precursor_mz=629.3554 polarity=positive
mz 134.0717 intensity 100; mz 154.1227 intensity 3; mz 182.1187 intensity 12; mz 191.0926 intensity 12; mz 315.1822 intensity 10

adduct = [2M+H]+
formula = C17H22N4O2
smiles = n1[nH]cc2ccc(NC(=O)CNC(=O)CCC3CCCC3)cc12
instrument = Bruker timsTOF Pro 2
collision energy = 40 eV
ccs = 249.8
